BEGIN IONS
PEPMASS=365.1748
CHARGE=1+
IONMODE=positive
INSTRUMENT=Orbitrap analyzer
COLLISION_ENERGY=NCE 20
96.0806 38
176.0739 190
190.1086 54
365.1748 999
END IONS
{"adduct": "[M+H]+", "formula": "C16H24N6O2S", "rdbe": "8", "smiles": "Cc1cc(C)n(-c2ccnc(NC3CCN(S(C)(=O)=O)CC3C)n2)n1"}
